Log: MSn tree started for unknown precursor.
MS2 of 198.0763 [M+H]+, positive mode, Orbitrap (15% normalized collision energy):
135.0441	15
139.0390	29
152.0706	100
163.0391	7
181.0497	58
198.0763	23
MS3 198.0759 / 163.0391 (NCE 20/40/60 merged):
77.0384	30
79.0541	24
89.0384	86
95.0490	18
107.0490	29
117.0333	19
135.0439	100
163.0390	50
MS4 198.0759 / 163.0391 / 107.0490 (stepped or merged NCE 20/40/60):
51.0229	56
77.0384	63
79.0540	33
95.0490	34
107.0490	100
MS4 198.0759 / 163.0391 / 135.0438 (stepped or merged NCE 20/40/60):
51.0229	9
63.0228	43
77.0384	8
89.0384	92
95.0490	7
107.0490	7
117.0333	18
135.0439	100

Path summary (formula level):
C9H12NO4+, minus H5NO gives C9H7O3+, minus C2O2 gives C7H7O+
C9H12NO4+, minus H5NO gives C9H7O3+, minus CO gives C8H7O2+
FORMULA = C9H11NO4
NAME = Dl-dopa
SMILES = NC(Cc1ccc(O)c(O)c1)C(=O)O
